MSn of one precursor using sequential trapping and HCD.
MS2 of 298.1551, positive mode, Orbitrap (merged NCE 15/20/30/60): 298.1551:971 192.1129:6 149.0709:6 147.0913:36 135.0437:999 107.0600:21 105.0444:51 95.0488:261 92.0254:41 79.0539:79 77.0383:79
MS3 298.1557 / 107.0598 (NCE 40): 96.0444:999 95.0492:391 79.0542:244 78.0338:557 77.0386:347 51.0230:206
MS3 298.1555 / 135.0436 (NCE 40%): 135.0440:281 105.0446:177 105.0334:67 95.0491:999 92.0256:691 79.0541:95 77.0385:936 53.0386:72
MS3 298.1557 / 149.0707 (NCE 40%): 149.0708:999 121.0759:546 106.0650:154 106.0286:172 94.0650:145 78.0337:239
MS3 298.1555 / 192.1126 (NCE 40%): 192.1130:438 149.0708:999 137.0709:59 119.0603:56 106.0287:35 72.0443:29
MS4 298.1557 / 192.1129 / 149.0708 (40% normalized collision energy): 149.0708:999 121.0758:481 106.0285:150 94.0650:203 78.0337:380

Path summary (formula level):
C17H20N3O2+, minus C11H13NO2 gives C6H7N2+
C17H20N3O2+, minus C9H13N3 gives C8H7O2+
C17H20N3O2+, minus C7H6O gives C10H14N3O+, minus C2H5N gives C8H9N2O+
{"adduct": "[M+H]+", "formula": "C17H19N3O2", "smiles": "COc1ccccc1C(=O)NC1CCN(c2ccccn2)C1"}
